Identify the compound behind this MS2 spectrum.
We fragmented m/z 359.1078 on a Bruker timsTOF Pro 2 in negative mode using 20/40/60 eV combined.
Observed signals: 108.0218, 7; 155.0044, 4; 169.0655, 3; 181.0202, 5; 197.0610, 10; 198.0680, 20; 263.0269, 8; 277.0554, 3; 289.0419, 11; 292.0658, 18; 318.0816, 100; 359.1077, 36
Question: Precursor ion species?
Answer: [M-H]-
Question: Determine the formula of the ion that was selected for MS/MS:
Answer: C18H19N2O4S-
Question: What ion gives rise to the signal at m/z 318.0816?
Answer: C16H16NO4S-
Question: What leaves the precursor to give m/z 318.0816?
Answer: C2H3N
Question: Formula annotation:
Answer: C18H20N2O4S
Question: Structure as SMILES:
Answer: CCOc1ccc(Oc2ccc(S(=O)(=O)NC(C)CC#N)cc2)cc1
Question: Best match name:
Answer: N-(1-cyanopropan-2-yl)-4-(4-ethoxyphenoxy)benzene-1-sulfonamide
